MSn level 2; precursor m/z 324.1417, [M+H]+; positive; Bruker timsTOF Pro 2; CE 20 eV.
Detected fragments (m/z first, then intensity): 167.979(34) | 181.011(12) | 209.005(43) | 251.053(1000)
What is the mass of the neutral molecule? 323.1337. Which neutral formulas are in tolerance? C12H25N3O3S2 (+2.1 ppm), C17H22FNO2S (-3.4 ppm), C11H21N3O8 (+4.8 ppm); 38 CHNOPSFCl formulas within 10 ppm. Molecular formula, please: C12H25N3O3S2. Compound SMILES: CC(C)N(C)C(=O)C1CSCN1S(=O)(=O)N(C)C(C)C. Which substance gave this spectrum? N-methyl-3-[methyl(propan-2-yl)sulfamoyl]-N-(propan-2-yl)-1,3-thiazolidine-4-carboxamide.
